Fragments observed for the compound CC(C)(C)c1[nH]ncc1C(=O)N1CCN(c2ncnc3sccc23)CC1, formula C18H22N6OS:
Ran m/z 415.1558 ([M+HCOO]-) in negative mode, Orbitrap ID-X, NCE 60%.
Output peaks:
strong (>30%): 219.0702 150.0125 123.0922
medium (5-30%): 369.1499 192.1136 176.0282 164.0281 44.9977
weak (<5%): 176.0822 149.0173 135.0017 65.9980
